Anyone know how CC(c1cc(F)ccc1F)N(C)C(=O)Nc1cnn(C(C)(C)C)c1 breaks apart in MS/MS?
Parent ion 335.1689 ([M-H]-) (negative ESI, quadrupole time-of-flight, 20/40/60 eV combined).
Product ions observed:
# major [> 30 %]
287.1678 [C16H20FN4-]
# moderate [5–30 %]
93.0149 [C6H2F-]; 113.0203 [C6H3F2-]; 200.0628; 215.0735; 229.0894 [C12H10FN4-]; 230.0967; 258.1411; 259.1001 [C13H12FN4O-]; 273.1531; 300.1393 [C16H17FN4O-]; 315.1638 [C17H20FN4O-]
# minor [≤ 5 %]
81.0338; 108.0206 [C4H2N3O-]; 138.1035 [C7H12N3-]; 229.0545
